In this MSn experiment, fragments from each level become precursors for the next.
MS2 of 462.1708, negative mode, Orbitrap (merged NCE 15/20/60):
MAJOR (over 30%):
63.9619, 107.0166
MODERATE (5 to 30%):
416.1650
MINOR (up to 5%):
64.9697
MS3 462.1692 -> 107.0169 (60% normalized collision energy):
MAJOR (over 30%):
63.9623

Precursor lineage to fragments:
C22H28N3O6S- -(C19H21N3O4)-> C3H7O2S-
Selected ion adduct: [M+HCOO]-
Molecular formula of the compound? C21H27N3O4S
Tentative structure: CCCS(=O)(=O)N1CCCc2cc(NC(=O)Nc3ccccc3OCC)ccc21
